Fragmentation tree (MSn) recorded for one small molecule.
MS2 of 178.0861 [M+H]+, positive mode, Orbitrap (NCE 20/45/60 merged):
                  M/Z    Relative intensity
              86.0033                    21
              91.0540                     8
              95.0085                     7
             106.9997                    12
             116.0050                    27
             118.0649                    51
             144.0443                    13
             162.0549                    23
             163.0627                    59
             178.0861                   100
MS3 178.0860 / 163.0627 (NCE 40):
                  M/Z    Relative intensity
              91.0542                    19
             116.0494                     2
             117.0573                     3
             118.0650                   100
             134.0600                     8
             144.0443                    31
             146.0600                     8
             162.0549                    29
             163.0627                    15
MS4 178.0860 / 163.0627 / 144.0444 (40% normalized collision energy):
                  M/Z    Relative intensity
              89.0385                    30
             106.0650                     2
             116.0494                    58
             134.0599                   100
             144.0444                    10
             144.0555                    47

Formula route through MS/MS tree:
C10H12NO2+, minus CH3 gives C9H9NO2+, minus H3O gives C9H6NO+
Q: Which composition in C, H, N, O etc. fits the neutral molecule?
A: C10H11NO2
Q: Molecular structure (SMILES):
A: CN1CCc2cc(C(=O)O)ccc21
